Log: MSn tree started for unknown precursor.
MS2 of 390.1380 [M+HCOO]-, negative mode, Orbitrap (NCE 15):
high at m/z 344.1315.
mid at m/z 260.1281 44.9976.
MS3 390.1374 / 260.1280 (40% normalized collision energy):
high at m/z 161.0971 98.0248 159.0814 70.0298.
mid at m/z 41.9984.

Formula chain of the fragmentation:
C20H24NO5S-, minus C5H6O2S gives C15H18NO3-
1. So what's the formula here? C19H23NO3S
2. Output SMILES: CC(O)(CNC(=O)C1(c2ccccc2)CCOCC1)c1cccs1
